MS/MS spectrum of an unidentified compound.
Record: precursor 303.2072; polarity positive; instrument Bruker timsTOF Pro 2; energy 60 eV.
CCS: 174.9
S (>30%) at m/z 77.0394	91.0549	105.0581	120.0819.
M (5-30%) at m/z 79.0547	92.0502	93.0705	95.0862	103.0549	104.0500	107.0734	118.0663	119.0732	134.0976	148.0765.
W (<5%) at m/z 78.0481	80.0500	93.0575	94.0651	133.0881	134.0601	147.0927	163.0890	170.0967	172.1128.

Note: [M+H]+ assumed; M = 303.2072 - 1.0073 = 302.1999 Da.
At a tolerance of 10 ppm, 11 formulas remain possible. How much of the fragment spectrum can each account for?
C11H26N8S -0.6 ppm, 82%
C18H26N2O2 +1.6 ppm, 99%
C11H23FN8O +6.7 ppm, 83%
C16H25F3N2 +9.7 ppm, 81%
Assigning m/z 163.0890 as C9H11N2O+ works for C18H26N2O2; the same peak has no subformula in C11H23FN8O.
We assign C18H26N2O2, which fits the MS/MS peaks best (+1.6 ppm; RDBE = 7).
Identify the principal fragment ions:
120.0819 C8H10N+, loss of C10H17NO2
105.0581 C7H7N+, loss of C11H20NO2
104.0500 C7H6N+, loss of C11H21NO2
91.0549 C7H7+, loss of C11H20N2O2
77.0394 C6H5+, loss of C12H22N2O2; phenyl
Substructures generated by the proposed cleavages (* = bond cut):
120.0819 *c1cccc(N(C)C)c1
77.0394 *c1cccc(*)c1
Solution: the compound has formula C18H26N2O2 and SMILES CN(C)c1cccc(C(=O)N2CCOC3(CCCCC3)C2)c1.
